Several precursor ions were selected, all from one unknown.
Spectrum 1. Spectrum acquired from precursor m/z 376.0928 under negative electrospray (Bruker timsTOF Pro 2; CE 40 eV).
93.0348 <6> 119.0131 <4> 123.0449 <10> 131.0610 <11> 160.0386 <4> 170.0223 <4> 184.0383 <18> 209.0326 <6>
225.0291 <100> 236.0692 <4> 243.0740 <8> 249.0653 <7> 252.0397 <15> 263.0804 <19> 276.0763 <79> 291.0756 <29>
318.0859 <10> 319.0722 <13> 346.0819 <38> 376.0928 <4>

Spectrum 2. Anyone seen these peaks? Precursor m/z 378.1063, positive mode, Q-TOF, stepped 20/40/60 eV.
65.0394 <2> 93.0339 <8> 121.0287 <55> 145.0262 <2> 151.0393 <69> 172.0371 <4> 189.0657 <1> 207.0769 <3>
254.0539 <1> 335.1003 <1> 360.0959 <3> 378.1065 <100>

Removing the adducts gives 377.1001 from 376.0928 as [M-H]-; 377.0990 from 378.1063 as [M+H]+.
Q: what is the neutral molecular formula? C18H14F3N3O3. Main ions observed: from the [M+H]+ precursor, 151.0393 C8H7O3+, 121.0287 C7H5O2+, 93.0339 C6H5O+. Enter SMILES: O=C(Nc1cnn(-c2cccc(C(F)(F)F)c2)c1)c1occ2c1CCOC2.
